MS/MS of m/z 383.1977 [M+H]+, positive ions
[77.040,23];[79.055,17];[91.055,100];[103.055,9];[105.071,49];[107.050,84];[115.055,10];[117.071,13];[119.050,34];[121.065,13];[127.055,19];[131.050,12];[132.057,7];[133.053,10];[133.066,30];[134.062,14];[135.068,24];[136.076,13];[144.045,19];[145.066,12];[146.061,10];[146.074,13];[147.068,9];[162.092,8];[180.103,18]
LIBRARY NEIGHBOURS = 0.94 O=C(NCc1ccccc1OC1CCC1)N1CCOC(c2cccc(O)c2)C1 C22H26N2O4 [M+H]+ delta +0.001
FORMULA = C22H26N2O4
FRAGMENTS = 107.050 C7H7O+; 105.071 C8H9+; 91.055 C7H7+
SMILES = O=C(NCc1ccccc1OCC1CC1)N1CCOC(c2cccc(O)c2)C1
NAME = N-{[2-(cyclopropylmethoxy)phenyl]methyl}-2-(3-hydroxyphenyl)morpholine-4-carboxamide
INSTRUMENT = Bruker timsTOF Pro 2
COLLISION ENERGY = 60 eV
CCS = 276.6
